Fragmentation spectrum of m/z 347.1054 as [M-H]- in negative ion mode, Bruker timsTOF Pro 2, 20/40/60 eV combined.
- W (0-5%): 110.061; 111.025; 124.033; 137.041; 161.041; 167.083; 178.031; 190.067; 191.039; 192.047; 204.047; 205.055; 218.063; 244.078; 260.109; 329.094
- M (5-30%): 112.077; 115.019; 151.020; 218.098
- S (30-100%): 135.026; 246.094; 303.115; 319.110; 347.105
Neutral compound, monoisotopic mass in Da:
348.1121
Which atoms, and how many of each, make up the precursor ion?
C17H16FN2O5-
Identify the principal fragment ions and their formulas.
319.110 C16H16FN2O4-; 303.115 C16H16FN2O3-; 246.094 C14H13FNO2-; 244.078 C14H11FNO2-; 218.098 C13H13FNO-; 135.026 C8H4FO-; 115.019 C8H3O-; 112.077 C6H10NO-
The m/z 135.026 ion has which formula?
C8H4FO-
Neutral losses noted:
CO (carbon monoxide) to 319.110, CO2 (carbon dioxide) to 303.115
Determine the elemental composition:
C17H17FN2O5
Calc. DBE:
10
Can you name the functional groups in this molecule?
carboxylic acid, amide, benzene ring, piperidine, furan, aryl fluoride
SMILES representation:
CNC(=O)C1CCC(C(=O)O)N(C(=O)c2coc3ccc(F)cc23)C1
